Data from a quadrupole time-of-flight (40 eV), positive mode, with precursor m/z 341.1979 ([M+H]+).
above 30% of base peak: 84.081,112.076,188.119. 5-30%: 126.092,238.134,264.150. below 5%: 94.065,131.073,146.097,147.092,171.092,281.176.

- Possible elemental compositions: C16H33FO2S2 (+0.1 ppm), C19H24N4O2 (+2.1 ppm), C16H28N4O2S (-7.9 ppm), C16H34ClO3P (-8.2 ppm), C12H29N4O5P (+9.0 ppm); 39 CHNOPSFCl formulas within 10 ppm
- Identify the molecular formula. C19H24N4O2
- Which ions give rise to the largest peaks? 264.150 C17H18N3+; 238.134 C15H16N3+; 188.119 C11H14N3+; 126.092 C7H12NO+; 112.076 C6H10NO+; 94.065 C6H8N+; 84.081 C5H10N+
- Indicative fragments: 84.081 = tetrahydropyridinium (piperidine type)
- Please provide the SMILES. CC(=O)N1CCC(C(=O)Nc2cc(-c3cc(C)cc(C)c3)n[nH]2)CC1
